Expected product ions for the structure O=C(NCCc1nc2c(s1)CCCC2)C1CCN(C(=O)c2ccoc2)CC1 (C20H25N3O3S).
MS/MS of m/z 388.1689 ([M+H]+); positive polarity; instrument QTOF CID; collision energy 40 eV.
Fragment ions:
95.013 90 C5H3O2+
154.069 24 C8H12NS+
166.069 999 C9H12NS+
178.087 55 C10H12NO2+
183.096 38 C9H15N2S+
